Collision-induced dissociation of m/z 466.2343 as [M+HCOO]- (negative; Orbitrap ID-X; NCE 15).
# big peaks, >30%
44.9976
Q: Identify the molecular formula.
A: C25H31N3O3
Q: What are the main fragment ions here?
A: 44.9976 CHO2-
Q: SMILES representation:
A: CC(C)(C)OC(=O)N1CCC(C(CO)n2c(-c3ccccc3)nc3ccccc32)CC1
